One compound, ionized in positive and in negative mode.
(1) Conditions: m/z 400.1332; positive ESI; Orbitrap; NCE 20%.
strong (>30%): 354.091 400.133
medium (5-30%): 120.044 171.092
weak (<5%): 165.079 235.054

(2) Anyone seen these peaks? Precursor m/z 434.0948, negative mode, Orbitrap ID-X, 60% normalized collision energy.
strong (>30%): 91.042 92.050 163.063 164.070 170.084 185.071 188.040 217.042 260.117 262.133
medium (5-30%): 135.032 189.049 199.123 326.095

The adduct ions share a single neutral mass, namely 399.1259 from 400.1332 as [M+H]+, 399.1254 from 434.0948 as [M+Cl]-.
1. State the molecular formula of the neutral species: C20H21N3O4S
2. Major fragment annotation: from the [M+Cl]- precursor, 189.049 C10H9N2S-
3. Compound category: Organoheterocyclic compounds > Azoles > Pyrazoles
4. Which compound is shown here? ETHYL 3-[2-METHYL-5-(3-METHYL-1H-PYRAZOL-5-YL)BENZENESULFONAMIDO]BENZOATE
5. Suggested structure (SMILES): CCOC(=O)c1cccc(NS(=O)(=O)c2cc(-c3cc(C)[nH]n3)ccc2C)c1
